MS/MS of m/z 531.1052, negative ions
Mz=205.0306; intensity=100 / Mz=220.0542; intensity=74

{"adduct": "[M+Cl]-", "candidate_formulas": "C32H26Cl2O (-0.5 ppm), C16H26Cl2N8O6 (+1.1 ppm), C23H24N6O3S2 (+1.3 ppm), C14H21F5N6O8 (+3.4 ppm), C15H26F6O11 (-4.3 ppm); 228 CHNOPSFCl formulas within 5 ppm", "formula": "C23H24N6O3S2", "precursor_ion": "C23H24ClN6O3S2-", "smiles": "COc1ccc(-c2nnc(SCC(=O)CSc3nnc(-c4ccc(OC)cc4)n3C)n2C)cc1", "instrument": "Orbitrap ID-X", "collision_energy": "60% (normalized)"}
